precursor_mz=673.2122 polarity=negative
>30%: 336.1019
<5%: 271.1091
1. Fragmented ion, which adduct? [2M-H]-
2. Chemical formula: C15H19N3O4S
3. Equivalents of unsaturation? 8
4. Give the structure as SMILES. Cc1nc(S(=O)(=O)Nc2ccc(C(C)CC(=O)O)cc2)cn1C
5. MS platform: Bruker timsTOF Pro 2
6. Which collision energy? 20 eV
7. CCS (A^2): 244.2
